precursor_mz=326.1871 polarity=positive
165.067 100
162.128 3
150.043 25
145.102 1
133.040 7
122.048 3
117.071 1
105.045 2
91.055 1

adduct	[M+H]+
formula	C19H23N3O2
precursor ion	C19H24N3O2+
fragments	165.067 C8H9N2O2+; 162.128 C11H16N+; 150.043 C7H6N2O2+; 133.040 C7H5N2O+
smiles	COc1ccc(NC(=O)N2CCC(Cc3ccccc3)C2)c(C)n1
instrument	Bruker timsTOF Pro 2
collision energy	40 eV
ccs	184.3
